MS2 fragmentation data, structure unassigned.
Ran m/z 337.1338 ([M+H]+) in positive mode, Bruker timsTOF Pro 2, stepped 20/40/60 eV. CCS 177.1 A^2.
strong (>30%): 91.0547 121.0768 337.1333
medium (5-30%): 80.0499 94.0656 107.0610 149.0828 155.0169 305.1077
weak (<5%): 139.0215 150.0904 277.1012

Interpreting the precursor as [M+H]+ gives M = 337.1338 - 1.0073, i.e. 336.1265 Da.
65 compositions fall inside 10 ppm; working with C15H20N4O3S (+2.7 ppm; RDBE 8).
Candidate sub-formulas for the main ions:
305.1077 C14H17N4O2S+, loss of methanol (CH4O)
121.0768 C7H9N2+, loss of C8H12N2O3S
107.0610 C6H7N2+, loss of C9H14N2O3S
91.0547 C7H7+, loss of C8H14N4O3S
80.0499 C5H6N+, loss of C10H15N3O3S
Bond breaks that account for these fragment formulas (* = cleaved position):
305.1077 *C1CN(S(=O)(=O)c2ccc(C)cc2)CC1c1cn(C)nn1
91.0547 *c1ccc(C)cc1
The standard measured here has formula C15H20N4O3S and structure COC1CN(S(=O)(=O)c2ccc(C)cc2)CC1c1cn(C)nn1.
The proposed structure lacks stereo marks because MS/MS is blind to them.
